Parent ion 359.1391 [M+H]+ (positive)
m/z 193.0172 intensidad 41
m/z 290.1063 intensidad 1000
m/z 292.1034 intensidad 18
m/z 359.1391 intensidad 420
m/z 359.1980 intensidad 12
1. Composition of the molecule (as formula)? C17H19ClN6O
2. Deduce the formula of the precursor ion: C17H20ClN6O+
3. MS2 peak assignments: 290.1063 C15H17ClN3O+; 193.0172 C9H6ClN2O+
4. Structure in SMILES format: n1c(CN2CCC(Cn3ccnn3)CC2)cc(=O)n2cc(Cl)ccc12
5. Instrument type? Bruker timsTOF Pro 2
6. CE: 20 eV
7. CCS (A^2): 183.6
